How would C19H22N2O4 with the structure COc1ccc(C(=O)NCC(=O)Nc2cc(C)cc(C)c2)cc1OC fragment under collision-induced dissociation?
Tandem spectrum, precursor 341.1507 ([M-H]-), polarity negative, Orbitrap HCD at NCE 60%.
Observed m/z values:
[120.0813] 999 (C8H10N-)
[123.0083] 250
[150.0317] 142 (C8H6O3-)
[163.0271] 259 (C8H5NO3-)
[178.0504] 157 (C9H8NO3-)
[190.0138] 367
